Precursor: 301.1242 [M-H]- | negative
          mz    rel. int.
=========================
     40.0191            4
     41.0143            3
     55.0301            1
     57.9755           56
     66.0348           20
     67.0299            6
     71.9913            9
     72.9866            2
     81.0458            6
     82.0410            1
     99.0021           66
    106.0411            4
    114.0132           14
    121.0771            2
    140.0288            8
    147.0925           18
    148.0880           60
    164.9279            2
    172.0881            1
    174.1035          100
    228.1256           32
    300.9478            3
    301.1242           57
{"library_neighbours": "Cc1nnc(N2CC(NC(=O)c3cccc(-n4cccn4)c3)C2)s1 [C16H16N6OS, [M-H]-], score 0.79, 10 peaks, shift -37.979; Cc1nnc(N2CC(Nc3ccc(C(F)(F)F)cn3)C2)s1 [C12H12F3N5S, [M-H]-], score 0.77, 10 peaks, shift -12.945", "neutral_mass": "302.1314", "formula": "C14H18N6S", "precursor_ion": "C14H17N6S-", "smiles": "Cc1cc(NC2CN(c3nnc(C)s3)C2)nc(C2CC2)n1", "instrument": "Orbitrap ID-X, MSn scans merged into one pseudo-MS2", "collision_energy": "merged NCE 20/30/40/60"}
